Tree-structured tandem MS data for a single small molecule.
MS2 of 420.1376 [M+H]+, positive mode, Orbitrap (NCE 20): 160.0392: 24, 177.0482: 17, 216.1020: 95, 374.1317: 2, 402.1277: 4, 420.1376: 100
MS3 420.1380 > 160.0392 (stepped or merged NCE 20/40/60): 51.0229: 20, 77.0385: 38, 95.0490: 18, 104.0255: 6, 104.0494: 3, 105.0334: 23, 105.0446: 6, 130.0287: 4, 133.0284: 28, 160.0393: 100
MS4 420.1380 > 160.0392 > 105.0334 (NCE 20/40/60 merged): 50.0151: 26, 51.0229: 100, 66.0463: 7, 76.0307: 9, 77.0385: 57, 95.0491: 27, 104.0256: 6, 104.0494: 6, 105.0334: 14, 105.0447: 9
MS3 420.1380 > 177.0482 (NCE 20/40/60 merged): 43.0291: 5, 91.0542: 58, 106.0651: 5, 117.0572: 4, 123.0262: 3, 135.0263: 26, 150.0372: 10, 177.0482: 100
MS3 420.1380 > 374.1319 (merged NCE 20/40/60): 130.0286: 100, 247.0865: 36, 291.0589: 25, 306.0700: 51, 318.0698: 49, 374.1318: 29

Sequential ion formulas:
C23H22N3O3S+ -(C14H16N2OS)-> C9H6NO2+ -(C2HNO)-> C7H5O+
C23H22N3O3S+ -(C14H13NO3)-> C9H9N2S+
C23H22N3O3S+ -(CH2O2)-> C22H20N3OS+
1. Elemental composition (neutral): C23H21N3O3S
2. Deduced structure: CC(C)CC(C(=O)Nc1nc(-c2ccccc2)cs1)N1C(=O)c2ccccc2C1=O
